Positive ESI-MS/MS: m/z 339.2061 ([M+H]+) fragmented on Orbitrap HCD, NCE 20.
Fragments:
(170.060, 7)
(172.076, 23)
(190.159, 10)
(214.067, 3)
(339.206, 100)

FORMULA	C21H26N2O2
SMILES	CCc1ccc(C2CCCN(C(=O)CCc3ccc(=O)[nH]c3)C2)cc1
